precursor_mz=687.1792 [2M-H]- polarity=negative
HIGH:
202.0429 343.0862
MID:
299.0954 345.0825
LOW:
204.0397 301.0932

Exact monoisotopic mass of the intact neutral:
344.0928
Candidate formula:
C18H17ClN2O3
Product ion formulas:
343.0862 C18H16ClN2O3-, 299.0954 C17H16ClN2O-, 202.0429 C12H9ClN-
Detected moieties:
carboxylic acid, amide, benzene ring, pyridine, pyrrolidine, aryl chloride
Suggested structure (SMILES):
O=C(O)C1CCN(C(=O)c2cc(C3CC3)nc3ccc(Cl)cc23)C1
Instrument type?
Bruker timsTOF Pro 2
CE:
20/40/60 eV combined
CCS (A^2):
256.5
